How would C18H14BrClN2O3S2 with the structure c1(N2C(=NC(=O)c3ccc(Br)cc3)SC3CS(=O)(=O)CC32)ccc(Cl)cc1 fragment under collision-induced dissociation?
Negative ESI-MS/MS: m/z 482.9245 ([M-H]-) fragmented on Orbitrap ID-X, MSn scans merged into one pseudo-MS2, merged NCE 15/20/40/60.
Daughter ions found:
41.003[5]|58.996[3] "C2H3S-"|63.962[12] "O2S-"|65.014[10]|69.034[2]|73.011[7] "C3H5S-"|79.939[7]|82.996[5] "C4H3S-"|85.011[8] "C4H5S-"|101.006[82] "C4H5OS-"|102.968[2] "C3H3S2-"|115.030[15] "C7H3N2-"|148.973[54]|151.006[100] "C7H4ClN2-"|178.042[55] "C10H9ClN-"|242.003[11]
